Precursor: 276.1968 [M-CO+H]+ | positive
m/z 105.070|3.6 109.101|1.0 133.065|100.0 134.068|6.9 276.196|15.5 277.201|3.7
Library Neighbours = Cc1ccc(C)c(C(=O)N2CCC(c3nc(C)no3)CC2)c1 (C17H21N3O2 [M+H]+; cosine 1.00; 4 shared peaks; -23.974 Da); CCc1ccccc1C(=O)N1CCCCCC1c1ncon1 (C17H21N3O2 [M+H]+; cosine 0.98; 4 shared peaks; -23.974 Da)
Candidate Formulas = C11H25N7OS (+1.0 ppm), C18H25NO3 (+3.3 ppm), C16H27F2NS (+4.0 ppm); 12 CHNOPSFCl formulas within 10 ppm
Formula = C18H25NO3
Fragments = 133.065 C9H9O+; 105.070 C8H9+
Name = 1-(4-methoxyphenyl)-N-[(oxolan-2-yl)methyl]cyclopentane-1-carboxamide
Smiles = COc1ccc(C2(C(=O)NCC3CCCO3)CCCC2)cc1
Instrument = Bruker timsTOF Pro 2
Collision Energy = 20 eV
Ccs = 166.6
